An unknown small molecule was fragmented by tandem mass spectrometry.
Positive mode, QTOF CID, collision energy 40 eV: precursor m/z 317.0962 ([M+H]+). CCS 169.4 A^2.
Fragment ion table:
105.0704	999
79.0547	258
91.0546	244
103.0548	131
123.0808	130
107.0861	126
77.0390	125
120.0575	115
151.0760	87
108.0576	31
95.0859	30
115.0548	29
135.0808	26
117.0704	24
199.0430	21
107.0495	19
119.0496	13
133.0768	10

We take [M+H]+, so the intact neutral weighs 317.0962 - 1.0073 = 316.0889 Da.
66 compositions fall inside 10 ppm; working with C16H16N2O3S (+2.4 ppm; RDBE 10).
MS2 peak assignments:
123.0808 C8H11O+, loss of C8H6N2O2S
120.0575 C8H8O+, loss of C8H9N2O2S
107.0861 C8H11+, loss of C8H6N2O3S
105.0704 C8H9+, loss of C8H8N2O3S
103.0548 C8H7+, loss of C8H10N2O3S
91.0546 C7H7+, loss of C9H10N2O3S
77.0390 C6H5+, loss of C10H12N2O3S; phenyl
Suggested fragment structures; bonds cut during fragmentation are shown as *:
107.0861 *c1cc(C)c(C)cc1*
105.0704 *c1cc(C)c(C)cc1*
103.0548 *c1cc(C)c(C)cc1*
Solution: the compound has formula C16H16N2O3S and SMILES c12ccccc1n(S(=O)(=O)c1cc(C)c(C)cc1OC)cn2.
